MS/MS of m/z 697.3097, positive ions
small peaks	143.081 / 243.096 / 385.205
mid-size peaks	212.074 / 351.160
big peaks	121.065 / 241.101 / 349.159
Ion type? [2M+H]+
Deduce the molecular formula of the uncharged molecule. C18H24N2O3S
Precursor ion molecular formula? C36H49N4O6S2+
Any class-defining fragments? 121.065 = methoxybenzyl
What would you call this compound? 1-[(4-methoxyphenyl)methyl]-5-oxo-N-(thian-4-yl)pyrrolidine-3-carboxamide
2D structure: COc1ccc(CN2CC(C(=O)NC3CCSCC3)CC2=O)cc1
Which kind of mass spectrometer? Bruker timsTOF Pro 2
CE: 20/40/60 eV combined
Collision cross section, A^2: 264.6
